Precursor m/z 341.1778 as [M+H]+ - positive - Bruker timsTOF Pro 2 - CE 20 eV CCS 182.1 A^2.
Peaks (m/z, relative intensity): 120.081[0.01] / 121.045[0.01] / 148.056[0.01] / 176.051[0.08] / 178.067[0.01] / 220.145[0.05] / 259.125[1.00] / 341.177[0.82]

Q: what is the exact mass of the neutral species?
340.1699
Determine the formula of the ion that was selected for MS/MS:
C19H22FN4O+
Interpreted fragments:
259.125 C15H16FN2O+, 176.051 C10H7FNO+
What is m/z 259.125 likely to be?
C15H16FN2O+
Which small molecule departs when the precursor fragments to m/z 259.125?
C4H6N2
Which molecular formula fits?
C19H21FN4O
Anyone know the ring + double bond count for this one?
11
Detected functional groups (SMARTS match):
tertiary amine, benzene ring, pyrrolidine, pyrazole, aryl fluoride
Resolved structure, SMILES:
Cc1cnn(CC2CCCN2Cc2coc(-c3cccc(F)c3)n2)c1
